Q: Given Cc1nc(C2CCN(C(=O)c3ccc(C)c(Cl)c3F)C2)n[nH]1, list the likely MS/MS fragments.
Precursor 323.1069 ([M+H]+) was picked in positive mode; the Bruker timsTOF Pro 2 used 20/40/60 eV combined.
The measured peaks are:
x=171.0013 y=999 C8H5ClFO+; x=323.1079 y=521 C15H17ClFN4O+; x=143.0062 y=320 C7H5ClF+; x=107.0297 y=102 C7H4F+; x=108.0372 y=51 C7H5F+; x=116.9907 y=34; x=151.0982 y=22 C7H11N4+
CCS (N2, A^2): 173.1
